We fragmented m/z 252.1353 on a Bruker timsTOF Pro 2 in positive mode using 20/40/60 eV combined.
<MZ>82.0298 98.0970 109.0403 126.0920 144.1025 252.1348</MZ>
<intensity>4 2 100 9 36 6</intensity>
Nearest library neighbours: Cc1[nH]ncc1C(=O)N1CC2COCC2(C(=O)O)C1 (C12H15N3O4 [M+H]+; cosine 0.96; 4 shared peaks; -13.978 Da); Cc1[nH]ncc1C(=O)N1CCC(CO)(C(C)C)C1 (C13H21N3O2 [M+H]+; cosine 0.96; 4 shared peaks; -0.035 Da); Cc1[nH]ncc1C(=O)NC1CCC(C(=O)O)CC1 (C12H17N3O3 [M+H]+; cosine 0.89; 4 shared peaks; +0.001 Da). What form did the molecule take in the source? [M+H]+. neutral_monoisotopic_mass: 251.1270. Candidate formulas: C10H22NO4P (-2.5 ppm), C12H17N3O3 (+4.1 ppm), C10H14FN7 (-5.8 ppm); 9 CHNOPSFCl formulas within 10 ppm. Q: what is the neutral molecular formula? C12H17N3O3. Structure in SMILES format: Cc1[nH]ncc1C(=O)N1CCC(C(=O)O)CC1C.
